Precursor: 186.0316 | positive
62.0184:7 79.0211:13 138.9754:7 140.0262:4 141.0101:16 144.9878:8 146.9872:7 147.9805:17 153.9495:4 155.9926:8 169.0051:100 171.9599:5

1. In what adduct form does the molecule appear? [M+H]+
2. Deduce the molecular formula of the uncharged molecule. C8H8ClNO2
3. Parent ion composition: C8H9ClNO2+
4. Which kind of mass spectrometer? Orbitrap ID-X
5. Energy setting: 15% (normalized)
